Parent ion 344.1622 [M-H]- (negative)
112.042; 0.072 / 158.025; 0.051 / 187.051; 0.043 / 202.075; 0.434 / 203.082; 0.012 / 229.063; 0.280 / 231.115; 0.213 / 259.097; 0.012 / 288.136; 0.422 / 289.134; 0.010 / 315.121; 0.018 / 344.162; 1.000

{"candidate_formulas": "C11H29ClN5O3P (-0.5 ppm), C18H23N3O4 (+1.8 ppm), C16H25F2N3OS (+2.4 ppm); 47 CHNOPSFCl formulas within 10 ppm", "formula": "C18H23N3O4", "fragments": "288.136 C15H18N3O3-, 231.115 C13H15N2O2-, 229.063 C12H9N2O3-, 202.075 C11H10N2O2-, 187.051 C10H7N2O2-, 158.025 C9H4NO2-, 112.042 C5H6NO2-", "rdbe": "9", "groups": "amide; imide; benzene ring", "smiles": "C1CC(CC)(c2ccc(NC(=O)CNC(=O)CC)cc2)C(=O)NC1=O", "instrument": "Bruker timsTOF Pro 2", "collision_energy": "stepped 20/40/60 eV", "ccs": "193.6"}
